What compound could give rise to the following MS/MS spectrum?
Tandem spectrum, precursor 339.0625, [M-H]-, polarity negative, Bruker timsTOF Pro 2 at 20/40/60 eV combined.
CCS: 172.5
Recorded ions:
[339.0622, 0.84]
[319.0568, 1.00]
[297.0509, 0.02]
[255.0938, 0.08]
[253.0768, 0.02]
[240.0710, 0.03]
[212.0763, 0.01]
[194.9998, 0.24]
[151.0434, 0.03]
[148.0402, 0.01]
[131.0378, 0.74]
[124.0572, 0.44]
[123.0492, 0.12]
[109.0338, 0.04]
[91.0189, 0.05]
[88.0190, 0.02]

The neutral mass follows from [M-H]- as 339.0625 + 1.0073 = 340.0698 Da.
116 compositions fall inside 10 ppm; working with C15H14F2N2O3S (+1.3 ppm; RDBE 9).
Assign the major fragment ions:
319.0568 C15H12FN2O3S-, loss of hydrogen fluoride (FH)
131.0378 C8H5NO-, loss of C7H8F2NO2S
124.0572 C7H7FN-, loss of C8H6FNO3S
Cleaved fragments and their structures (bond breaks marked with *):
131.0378 *c1ccc(*)c(NC(C)=O)c1
124.0572 *Nc1ccc(F)c(C)c1
Assigned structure CC(=O)Nc1cc(S(=O)(=O)Nc2ccc(F)c(C)c2)ccc1F; molecular formula C15H14F2N2O3S.
